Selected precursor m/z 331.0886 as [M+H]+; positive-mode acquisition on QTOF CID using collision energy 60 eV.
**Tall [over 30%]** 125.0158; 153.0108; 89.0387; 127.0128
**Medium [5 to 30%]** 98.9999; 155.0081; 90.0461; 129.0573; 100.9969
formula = C14H19ClN2O3S
smiles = Cc1ccc(C(=O)N(CCNS(C)(=O)=O)C2CC2)c(Cl)c1
